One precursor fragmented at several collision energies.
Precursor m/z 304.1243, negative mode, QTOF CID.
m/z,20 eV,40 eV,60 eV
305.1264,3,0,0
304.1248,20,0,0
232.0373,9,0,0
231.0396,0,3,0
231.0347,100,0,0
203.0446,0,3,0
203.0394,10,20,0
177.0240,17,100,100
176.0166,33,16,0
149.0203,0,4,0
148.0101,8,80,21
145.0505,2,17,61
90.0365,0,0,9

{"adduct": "[M-H]-", "fragments": "231.0347 C10H7N4OS-; 145.0505 C7H5N4-", "formula": "C14H19N5OS", "smiles": "CCN(CC)C(=O)C(C)Sc1n[nH]c(-c2ccccn2)n1"}
